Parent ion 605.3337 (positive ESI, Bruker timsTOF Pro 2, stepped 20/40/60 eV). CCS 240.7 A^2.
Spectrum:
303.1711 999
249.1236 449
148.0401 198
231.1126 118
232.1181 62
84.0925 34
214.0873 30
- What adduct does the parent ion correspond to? [2M+H]+
- Deduce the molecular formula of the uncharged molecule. C17H22N2O3
- Assign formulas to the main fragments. 303.1711 C17H23N2O3+; 249.1236 C13H17N2O3+; 231.1126 C13H15N2O2+; 148.0401 C8H6NO2+; 84.0925 C6H12+
- Which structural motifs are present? amide, benzene ring, piperidine
- Structure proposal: NC(=O)c1cccc(C(=O)N2CCCC(OCC3CC3)C2)c1
- Compound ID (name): 3-[3-(cyclopropylmethoxy)piperidine-1-carbonyl]benzamide
